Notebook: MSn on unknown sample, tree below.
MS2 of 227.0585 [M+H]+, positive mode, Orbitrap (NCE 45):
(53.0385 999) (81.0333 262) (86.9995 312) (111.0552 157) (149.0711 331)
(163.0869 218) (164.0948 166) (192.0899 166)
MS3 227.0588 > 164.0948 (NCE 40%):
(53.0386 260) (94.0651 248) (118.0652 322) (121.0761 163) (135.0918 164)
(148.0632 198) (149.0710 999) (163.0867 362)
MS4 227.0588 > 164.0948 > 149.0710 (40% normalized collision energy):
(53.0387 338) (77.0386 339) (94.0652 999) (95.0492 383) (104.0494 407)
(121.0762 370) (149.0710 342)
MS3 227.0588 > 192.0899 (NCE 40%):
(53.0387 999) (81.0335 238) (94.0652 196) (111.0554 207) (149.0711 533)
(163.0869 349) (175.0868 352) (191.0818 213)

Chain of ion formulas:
C10H12ClN2O2+ -(CClO)-> C9H12N2O+ -(CH3)-> C8H9N2O+
C10H12ClN2O2+ -(Cl)-> C10H12N2O2+
State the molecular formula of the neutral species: C10H11ClN2O2
Report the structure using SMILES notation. Cc1c(C)n2c(CCl)c(C)c(=O)n2c1=O
Which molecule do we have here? Monochlorobimane
